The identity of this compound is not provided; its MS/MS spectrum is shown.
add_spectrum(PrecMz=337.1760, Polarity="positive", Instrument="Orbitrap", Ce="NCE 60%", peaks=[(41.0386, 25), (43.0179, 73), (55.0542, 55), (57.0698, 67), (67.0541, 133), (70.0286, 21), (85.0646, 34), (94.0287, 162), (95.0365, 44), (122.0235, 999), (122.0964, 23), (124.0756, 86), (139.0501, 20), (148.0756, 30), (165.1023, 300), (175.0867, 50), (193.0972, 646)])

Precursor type [M+H]+; M(neutral) = 337.1760 - 1.0073 = 336.1687 Da.
Entry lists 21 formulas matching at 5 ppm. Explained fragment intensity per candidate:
C17H24N2O5 +0.6 ppm, 100%
C10H24N8O3S -1.4 ppm, 38%
C18H20N6O -3.4 ppm, 40%
C18H25FN2OS +4.6 ppm, 40%
For C17H24N2O5, m/z 122.0235 corresponds to C6H4NO2+; C18H20N6O offers no such fragment.
The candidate C17H24N2O5 wins on explained fragment intensity; error +0.6 ppm, RDBE 7.
Reading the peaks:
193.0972 C10H13N2O2+, loss of C7H12O3
165.1023 C9H13N2O+, loss of C8H12O4
124.0756 C7H10NO+, loss of C10H15NO4
122.0235 C6H4NO2+, loss of C11H21NO3
94.0287 C5H4NO+, loss of C12H21NO4
67.0541 C5H7+, loss of C12H18N2O5
57.0698 C4H9+, loss of C13H16N2O5; butyl cation
55.0542 C4H7+, loss of C13H18N2O5
43.0179 C2H3O+, loss of C15H22N2O4
Substructures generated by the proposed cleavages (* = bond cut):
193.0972 *Oc1cc(C(=O)NC(*)C(C)C)ccn1
122.0235 *Oc1cc(C(*)=O)ccn1
94.0287 *Oc1cc(*)ccn1
57.0698 *C(*)C(C)C
Structure: COC(=O)C(NC(=O)c1ccnc(OC2CCOCC2)c1)C(C)C (C17H24N2O5).
